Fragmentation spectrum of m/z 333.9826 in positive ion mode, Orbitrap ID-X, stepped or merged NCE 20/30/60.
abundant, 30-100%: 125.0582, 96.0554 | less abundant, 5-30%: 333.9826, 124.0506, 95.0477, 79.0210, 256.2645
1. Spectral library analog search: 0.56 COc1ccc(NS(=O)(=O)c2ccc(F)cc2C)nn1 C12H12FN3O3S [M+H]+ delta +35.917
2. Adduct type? [M+H]+
3. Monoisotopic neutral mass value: 332.9742
4. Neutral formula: C11H9Cl2N3O3S
5. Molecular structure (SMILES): COc1nccnc1NS(=O)(=O)c1cccc(Cl)c1Cl
